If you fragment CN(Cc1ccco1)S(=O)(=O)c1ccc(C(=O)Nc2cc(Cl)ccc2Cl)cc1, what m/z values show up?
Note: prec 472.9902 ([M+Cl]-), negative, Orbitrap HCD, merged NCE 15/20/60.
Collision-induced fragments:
strong: 437.0135
medium: 262.9899	190.9275
